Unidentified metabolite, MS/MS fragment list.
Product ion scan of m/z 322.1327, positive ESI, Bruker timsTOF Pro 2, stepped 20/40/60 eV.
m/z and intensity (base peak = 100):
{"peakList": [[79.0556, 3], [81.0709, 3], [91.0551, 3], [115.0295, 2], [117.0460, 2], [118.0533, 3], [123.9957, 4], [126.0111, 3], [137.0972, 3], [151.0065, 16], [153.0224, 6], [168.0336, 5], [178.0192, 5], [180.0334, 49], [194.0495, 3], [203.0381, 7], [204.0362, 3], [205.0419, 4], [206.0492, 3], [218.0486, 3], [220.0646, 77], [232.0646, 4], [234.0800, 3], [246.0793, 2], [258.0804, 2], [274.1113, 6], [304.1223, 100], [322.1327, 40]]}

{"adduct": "[M+H]+", "neutral_losses": "H2O (water) to 304.1223", "formula": "C16H20ClN3O2", "smiles": "Cc1c(Cl)cnc(N2CCCC2C2COCCC2O)c1C#N"}
